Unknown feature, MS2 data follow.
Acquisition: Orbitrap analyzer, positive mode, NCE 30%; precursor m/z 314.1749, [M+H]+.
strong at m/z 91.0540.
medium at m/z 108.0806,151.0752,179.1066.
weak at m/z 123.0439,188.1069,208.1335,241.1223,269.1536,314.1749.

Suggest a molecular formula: C19H23NO3
Present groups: amide, benzene ring
Exam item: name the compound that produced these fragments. N-benzyl-2-(3,4-diethoxyphenyl)acetamide
Give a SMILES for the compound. CCOc1ccc(CC(=O)NCc2ccccc2)cc1OCC
